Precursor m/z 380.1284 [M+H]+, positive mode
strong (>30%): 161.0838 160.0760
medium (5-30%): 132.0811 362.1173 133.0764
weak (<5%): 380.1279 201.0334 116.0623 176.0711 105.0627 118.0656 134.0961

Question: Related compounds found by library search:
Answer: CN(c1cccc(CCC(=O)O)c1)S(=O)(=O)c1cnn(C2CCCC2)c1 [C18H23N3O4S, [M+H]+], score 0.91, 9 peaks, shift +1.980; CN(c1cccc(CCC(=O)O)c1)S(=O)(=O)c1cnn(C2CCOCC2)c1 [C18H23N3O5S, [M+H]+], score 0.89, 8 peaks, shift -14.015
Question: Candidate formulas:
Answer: C16H27FNO2PS2 (+1.7 ppm), C17H21N3O5S (+2.5 ppm), C14H19F2N3O7 (+5.3 ppm), C15H20F3N3O3S (+8.9 ppm); 119 CHNOPSFCl formulas within 10 ppm
Question: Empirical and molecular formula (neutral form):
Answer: C17H21N3O5S
Question: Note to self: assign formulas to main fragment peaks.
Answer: 362.1173 C17H20N3O4S+, 161.0838 C10H11NO+, 160.0760 C10H10NO+, 132.0811 C9H10N+
Question: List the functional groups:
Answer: carboxylic acid; aniline nitrogen; sulfonamide; benzene ring; pyrazole
Question: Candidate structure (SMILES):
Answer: CN(c1cccc(CCC(=O)O)c1)S(=O)(=O)c1cnn(C2CCOC2)c1
Question: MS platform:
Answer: Bruker timsTOF Pro 2
Question: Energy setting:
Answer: 20/40/60 eV combined
Question: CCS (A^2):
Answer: 182.2
